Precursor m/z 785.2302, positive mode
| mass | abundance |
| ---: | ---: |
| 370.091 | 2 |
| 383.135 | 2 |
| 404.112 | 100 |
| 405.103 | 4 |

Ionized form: [2M+Na]+
Molecular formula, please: C21H19NO6
Elemental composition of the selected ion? C42H38N2NaO12+
Which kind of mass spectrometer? Bruker timsTOF Pro 2
Collision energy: 60 eV
CCS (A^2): 270.2
